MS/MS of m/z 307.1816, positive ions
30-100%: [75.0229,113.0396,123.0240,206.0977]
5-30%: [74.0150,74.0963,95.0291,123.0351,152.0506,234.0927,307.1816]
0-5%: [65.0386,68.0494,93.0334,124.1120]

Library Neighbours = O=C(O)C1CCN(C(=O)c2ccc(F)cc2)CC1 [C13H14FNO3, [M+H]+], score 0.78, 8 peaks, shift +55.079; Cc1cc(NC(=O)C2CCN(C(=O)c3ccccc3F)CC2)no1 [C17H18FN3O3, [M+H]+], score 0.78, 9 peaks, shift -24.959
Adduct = [M+H]+
Neutral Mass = 306.1744
Candidate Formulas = C17H23FN2O2 (-0.1 ppm), C10H23FN8S (-2.3 ppm), C19H27ClO (-2.4 ppm), C12H24ClFN6 (+2.7 ppm), C20H22N2O (+3.6 ppm); 10 CHNOPSFCl formulas within 5 ppm
Formula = C17H23FN2O2
Fragments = 234.0927 C13H13FNO2+; 206.0977 C12H13FNO+; 123.0240 C7H4FO+; 75.0229 C6H3+; 74.0150 C6H2+
Smiles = CCCCNC(=O)C1CCN(C(=O)c2ccccc2F)CC1
Instrument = Orbitrap ID-X, MSn scans merged into one pseudo-MS2
Collision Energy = merged NCE 20/30/40/60
